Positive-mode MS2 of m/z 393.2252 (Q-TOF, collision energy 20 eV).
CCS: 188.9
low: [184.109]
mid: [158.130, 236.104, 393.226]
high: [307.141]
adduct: [M+H]+
neutral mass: 392.2172
formula: C18H28N6O4
smiles: CCN1C(=O)COC(C(=O)N(C)CC(=O)N2CCNCC2)C1c1cnn(C)c1
